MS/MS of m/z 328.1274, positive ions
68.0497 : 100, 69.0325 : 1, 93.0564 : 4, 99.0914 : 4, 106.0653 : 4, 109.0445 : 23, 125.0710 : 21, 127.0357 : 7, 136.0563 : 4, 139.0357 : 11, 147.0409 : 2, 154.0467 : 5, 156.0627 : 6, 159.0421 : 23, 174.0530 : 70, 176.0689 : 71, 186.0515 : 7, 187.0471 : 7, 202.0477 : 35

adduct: [M+H]+
formula: C15H16F3N3O2
smiles: CC(CC#N)N(C)C(=O)C(=O)Nc1cccc(CC(F)(F)F)c1
name: N-(1-cyanopropan-2-yl)-N-methyl-N'-[3-(2,2,2-trifluoroethyl)phenyl]ethanediamide
instrument: Bruker timsTOF Pro 2
collision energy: 40 eV
ccs: 172.6
